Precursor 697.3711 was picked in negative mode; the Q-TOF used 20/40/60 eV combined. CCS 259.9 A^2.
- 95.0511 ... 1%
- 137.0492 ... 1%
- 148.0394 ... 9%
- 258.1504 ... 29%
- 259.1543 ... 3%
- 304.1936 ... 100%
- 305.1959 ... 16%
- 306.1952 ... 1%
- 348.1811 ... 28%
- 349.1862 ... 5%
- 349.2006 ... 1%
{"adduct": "[2M-H]-", "formula": "C19H27NO5", "fragments": "348.1811 C19H26NO5-, 304.1936 C18H26NO3-, 258.1504 C16H20NO2-", "rdbe": "7", "smiles": "CCOC1CC(NC(=O)c2c(C)coc2CC(=O)O)C12CCCCC2", "name": "2-[3-({3-ethoxyspiro[3.5]nonan-1-yl}carbamoyl)-4-methylfuran-2-yl]acetic acid"}
